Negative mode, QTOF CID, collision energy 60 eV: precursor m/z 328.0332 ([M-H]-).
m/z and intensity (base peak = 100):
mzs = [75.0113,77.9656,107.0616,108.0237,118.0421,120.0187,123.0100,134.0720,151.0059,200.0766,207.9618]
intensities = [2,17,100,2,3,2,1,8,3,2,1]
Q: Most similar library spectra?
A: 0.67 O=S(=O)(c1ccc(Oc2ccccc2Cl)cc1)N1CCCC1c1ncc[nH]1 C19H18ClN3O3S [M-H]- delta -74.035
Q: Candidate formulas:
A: C13H13ClFN3O2S (+1.1 ppm), C11H9F6N3S (-5.0 ppm), C14H8FN5O2S (+6.7 ppm); 89 CHNOPSFCl formulas within 10 ppm
Q: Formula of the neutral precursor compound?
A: C13H13ClFN3O2S
Q: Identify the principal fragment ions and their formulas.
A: 134.0720 C7H8N3-; 107.0616 C6H7N2-; 77.9656 NO2S-
Q: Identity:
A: 5-(2-chloro-5-fluorobenzenesulfonyl)-7-methyl-2H,4H,5H,6H,7H-pyrazolo[4,3-c]pyridine
Q: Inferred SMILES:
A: CC1CN(S(=O)(=O)c2cc(F)ccc2Cl)Cc2c[nH]nc21
